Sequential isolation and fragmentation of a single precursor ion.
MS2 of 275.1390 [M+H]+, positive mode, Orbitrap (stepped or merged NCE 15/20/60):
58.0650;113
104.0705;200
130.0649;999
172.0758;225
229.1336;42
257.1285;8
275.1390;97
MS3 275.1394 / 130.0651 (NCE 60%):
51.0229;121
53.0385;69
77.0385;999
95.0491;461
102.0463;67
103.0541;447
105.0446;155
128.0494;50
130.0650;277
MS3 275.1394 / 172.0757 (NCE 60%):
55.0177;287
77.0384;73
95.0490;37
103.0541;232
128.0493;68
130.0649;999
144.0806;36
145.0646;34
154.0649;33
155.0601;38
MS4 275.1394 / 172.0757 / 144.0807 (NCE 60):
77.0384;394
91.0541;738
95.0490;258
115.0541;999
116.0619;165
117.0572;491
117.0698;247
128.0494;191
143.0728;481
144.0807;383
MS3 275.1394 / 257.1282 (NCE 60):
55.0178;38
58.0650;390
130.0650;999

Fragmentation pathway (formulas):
C15H19N2O3+, minus C6H11NO3 gives C9H8N+
C15H19N2O3+, minus C4H9NO2 gives C11H10NO+, minus CO gives C10H10N+
C15H19N2O3+, minus H2O gives C15H17N2O2+
- Determine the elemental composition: C15H18N2O3
- Report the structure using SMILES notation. CCC(NC(=O)CCc1c[nH]c2ccccc12)C(=O)O
